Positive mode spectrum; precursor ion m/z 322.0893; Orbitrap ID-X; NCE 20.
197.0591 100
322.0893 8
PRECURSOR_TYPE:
[M+H-H2O]+
Neutral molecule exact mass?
339.0929
Formula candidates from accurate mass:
C9H21ClF2N3O4P (-0.1 ppm), C10H21Cl2F2N3O3 (-0.6 ppm), C19H17NO3S (-1.0 ppm), C16H18FNO4S (-4.3 ppm); 36 CHNOPSFCl formulas within 5 ppm
Anyone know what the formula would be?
C19H17NO3S
Main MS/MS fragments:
197.0591 C13H9O2+
Q: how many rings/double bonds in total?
12
2D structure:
O=C(NCC(O)c1cccs1)c1ccccc1Oc1ccccc1
